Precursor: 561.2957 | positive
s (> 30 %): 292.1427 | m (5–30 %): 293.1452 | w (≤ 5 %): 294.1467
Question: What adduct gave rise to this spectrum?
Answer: [2M+Na]+
Question: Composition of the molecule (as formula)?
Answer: C16H19N3O
Question: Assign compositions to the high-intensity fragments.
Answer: 292.1427 C16H19N3NaO+
Question: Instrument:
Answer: Bruker timsTOF Pro 2
Question: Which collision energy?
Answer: stepped 20/40/60 eV
Question: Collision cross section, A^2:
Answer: 247.8
